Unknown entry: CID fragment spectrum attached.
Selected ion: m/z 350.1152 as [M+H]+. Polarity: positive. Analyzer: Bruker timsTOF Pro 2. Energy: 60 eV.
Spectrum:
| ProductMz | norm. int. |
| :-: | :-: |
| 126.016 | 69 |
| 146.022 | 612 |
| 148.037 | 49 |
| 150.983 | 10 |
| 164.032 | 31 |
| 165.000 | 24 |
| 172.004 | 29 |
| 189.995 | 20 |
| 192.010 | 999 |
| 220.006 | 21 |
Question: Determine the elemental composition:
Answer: C14H18F3N3O2S
Question: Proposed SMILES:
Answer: CCNC(=O)CN(CC)C(=O)CSc1ccc(C(F)(F)F)cn1
